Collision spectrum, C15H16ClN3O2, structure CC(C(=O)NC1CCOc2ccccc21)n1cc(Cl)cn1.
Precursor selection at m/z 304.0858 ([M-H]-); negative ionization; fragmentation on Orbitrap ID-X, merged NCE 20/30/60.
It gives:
304.0855 100 C15H15ClN3O2-
276.0539 25 C13H11ClN3O2-
172.0274 7 C6H7ClN3O-
120.0449 59 C7H6NO-
118.0295 22 C7H4NO-
100.9907 55 C3H2ClN2-
93.0340 23 C6H5O-
